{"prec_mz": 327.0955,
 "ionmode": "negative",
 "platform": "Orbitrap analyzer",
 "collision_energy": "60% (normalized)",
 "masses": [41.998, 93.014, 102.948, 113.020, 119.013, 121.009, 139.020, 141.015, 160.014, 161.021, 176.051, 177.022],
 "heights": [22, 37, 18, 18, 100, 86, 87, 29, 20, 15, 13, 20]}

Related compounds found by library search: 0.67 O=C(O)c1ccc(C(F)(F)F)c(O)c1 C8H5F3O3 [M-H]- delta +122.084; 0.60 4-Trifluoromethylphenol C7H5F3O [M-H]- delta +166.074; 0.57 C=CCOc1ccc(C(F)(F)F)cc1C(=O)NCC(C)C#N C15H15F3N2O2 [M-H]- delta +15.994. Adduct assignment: [M-H]-. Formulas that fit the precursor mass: C12H20Cl2F2N4 (-1.6 ppm), C15H15F3N2O3 (-2.1 ppm), C23H17Cl (+2.7 ppm), C10H18F6N2OS (-5.0 ppm); 38 CHNOPSFCl formulas within 5 ppm. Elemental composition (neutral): C15H15F3N2O3. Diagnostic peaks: 41.998 = cyanate. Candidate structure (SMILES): O=C(c1cc(O)ccc1C(F)(F)F)N1CCN(C2CC2)C(=O)C1.
